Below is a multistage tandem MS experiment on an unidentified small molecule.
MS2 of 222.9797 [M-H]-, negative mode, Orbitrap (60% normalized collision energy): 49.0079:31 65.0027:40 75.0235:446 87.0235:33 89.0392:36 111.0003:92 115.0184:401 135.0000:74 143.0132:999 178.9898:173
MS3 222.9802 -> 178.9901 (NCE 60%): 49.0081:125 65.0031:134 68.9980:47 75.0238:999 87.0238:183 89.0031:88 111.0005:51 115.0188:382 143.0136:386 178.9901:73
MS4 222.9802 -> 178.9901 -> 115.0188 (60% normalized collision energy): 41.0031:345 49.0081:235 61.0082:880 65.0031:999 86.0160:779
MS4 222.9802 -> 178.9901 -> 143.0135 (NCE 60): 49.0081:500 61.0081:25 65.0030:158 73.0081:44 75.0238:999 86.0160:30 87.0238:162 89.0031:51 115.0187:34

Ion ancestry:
C10H4ClO4- -(CO2)-> C9H4ClO2- -(CHClO)-> C8H3O-
C10H4ClO4- -(CO2)-> C9H4ClO2- -(ClH)-> C9H3O2-
What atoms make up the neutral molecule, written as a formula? C10H5ClO4. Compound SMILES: O=C(O)c1cc(=O)c2cc(Cl)ccc2o1.
